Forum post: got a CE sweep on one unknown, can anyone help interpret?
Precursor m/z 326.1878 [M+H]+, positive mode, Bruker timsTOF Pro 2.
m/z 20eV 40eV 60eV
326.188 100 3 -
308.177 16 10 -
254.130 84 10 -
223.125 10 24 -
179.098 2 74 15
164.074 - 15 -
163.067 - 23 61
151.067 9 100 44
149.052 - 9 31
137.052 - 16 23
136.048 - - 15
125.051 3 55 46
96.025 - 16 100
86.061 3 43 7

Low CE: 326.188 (C16H25FN3O3+) most intense. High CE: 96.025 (C5H3FN+) most intense.
Which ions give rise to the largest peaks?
308.177 C16H23FN3O2+, 254.130 C12H17FN3O2+, 223.125 C12H16FN2O+, 179.098 C10H12FN2+, 164.074 C9H9FN2+, 163.067 C9H8FN2+, 151.067 C8H8FN2+, 149.052 C8H6FN2+
Elemental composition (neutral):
C16H24FN3O3
Structure, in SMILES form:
CN(C)C(=O)COCC1CN(c2ccc(F)cn2)CC(C)(C)O1
